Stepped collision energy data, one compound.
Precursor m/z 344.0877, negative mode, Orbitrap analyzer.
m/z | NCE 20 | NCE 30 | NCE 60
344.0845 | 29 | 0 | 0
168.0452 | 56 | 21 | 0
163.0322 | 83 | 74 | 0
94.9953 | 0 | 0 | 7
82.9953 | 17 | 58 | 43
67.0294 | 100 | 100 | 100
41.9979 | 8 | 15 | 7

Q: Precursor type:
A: [M-H]-
Q: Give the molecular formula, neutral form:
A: C17H16FN3O2S
Q: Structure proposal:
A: COc1ccc(C(=O)NCC(c2cccs2)n2cccn2)cc1F
